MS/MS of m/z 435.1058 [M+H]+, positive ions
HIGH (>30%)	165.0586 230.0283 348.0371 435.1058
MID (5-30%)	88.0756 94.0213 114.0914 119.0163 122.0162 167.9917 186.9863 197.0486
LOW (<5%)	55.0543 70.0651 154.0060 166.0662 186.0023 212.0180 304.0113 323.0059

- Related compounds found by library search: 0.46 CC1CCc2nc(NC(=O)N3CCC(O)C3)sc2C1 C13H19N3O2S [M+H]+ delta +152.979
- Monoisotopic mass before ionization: 434.0982
- Formulas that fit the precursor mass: C17H23FN2O6S2 (+0.8 ppm), C18H19FN6O2S2 (-2.2 ppm), C24H18O8 (-3.8 ppm), C17H18ClF3N4O4 (+3.8 ppm), C13H23ClF4O9 (+4.3 ppm); 154 CHNOPSFCl formulas within 5 ppm
- Which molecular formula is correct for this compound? C17H23FN2O6S2
- Main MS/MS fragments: 348.0371 C13H15FNO5S2+; 230.0283 C9H9FNO3S+; 122.0162 C7H3FO+; 94.0213 C6H3F+; 88.0756 C4H10NO+
- Any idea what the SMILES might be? O=C(NCCN1CCOCC1)c1cc(S(=O)(=O)C2CCS(=O)(=O)C2)ccc1F
- MS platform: Orbitrap ID-X, MSn scans merged into one pseudo-MS2
- Energy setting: stepped or merged NCE 20/40/45/60
